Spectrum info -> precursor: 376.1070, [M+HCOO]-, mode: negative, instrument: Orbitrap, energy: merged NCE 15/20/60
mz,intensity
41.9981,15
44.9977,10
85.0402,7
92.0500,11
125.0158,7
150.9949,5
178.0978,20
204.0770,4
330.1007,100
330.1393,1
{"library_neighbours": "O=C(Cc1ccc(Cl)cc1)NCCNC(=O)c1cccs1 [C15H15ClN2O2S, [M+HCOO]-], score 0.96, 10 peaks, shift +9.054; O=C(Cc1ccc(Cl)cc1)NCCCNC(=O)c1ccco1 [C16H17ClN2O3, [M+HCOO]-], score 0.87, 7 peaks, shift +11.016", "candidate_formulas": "C17H18ClN3O2 (+0.1 ppm), C8H20ClFN7O2P (-0.2 ppm), C12H19Cl2N7 (+2.7 ppm), C14H19ClFN3O3 (-3.3 ppm); 26 CHNOPSFCl formulas within 5 ppm", "formula": "C17H18ClN3O2", "neutral_losses": "CH2O2 (formic acid from the adduct) to 330.1007", "diagnostic_ions": "41.9981 = cyanate", "smiles": "Cc1ccc(C(=O)NCCNC(=O)Cc2ccc(Cl)cc2)cn1"}
